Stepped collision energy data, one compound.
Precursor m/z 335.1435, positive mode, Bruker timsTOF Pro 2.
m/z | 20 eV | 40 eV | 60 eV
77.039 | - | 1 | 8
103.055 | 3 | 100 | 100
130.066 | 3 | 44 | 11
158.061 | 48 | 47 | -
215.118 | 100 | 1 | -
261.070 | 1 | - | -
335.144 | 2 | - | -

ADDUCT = [M+H]+
FORMULA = C17H22N2O3S
SMILES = C=CCN(Cc1coc(-c2ccccc2)n1)S(=O)(=O)C(C)(C)C
